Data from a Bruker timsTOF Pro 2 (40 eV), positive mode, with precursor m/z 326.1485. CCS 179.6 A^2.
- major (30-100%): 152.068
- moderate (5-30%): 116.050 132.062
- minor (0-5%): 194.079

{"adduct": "[M+H]+", "formula": "C16H18F3N3O", "smiles": "c1(CNC2CCC(C(F)(F)F)N(C(C)=O)C2)ccc(C#N)cc1"}
